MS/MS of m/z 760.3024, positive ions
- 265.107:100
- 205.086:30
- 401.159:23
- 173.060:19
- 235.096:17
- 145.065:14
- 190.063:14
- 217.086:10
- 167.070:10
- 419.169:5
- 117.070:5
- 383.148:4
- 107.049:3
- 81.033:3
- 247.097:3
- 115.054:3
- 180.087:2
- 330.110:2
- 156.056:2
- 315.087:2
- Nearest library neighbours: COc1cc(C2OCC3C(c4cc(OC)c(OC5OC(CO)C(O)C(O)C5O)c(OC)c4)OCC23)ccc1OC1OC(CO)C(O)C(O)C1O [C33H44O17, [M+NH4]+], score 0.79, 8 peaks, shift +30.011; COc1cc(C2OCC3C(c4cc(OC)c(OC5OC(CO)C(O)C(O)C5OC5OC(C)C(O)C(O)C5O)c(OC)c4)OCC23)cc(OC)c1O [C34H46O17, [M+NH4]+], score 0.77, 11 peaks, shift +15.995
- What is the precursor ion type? [M+NH4]+
- Determine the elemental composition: C34H46O18
- Can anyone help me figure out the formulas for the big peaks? 401.159 C22H25O7+, 265.107 C14H17O5+, 235.096 C13H15O4+, 205.086 C12H13O3+, 173.060 C11H9O2+
- Which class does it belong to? Lignan glycosides
- Putative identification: Liriodendrin
- SMILES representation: C1OC(c2cc(OC)c(OC3OC(CO)C(O)C(O)C3O)c(OC)c2)C2COC(c3cc(OC)c(OC4OC(CO)C(O)C(O)C4O)c(OC)c3)C12
- Organisms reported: Eleutherococcus senticosus, Viscum album, Kalopanax septemlobus and others
- MS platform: Orbitrap ID-X
- Which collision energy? merged NCE 15/20/60
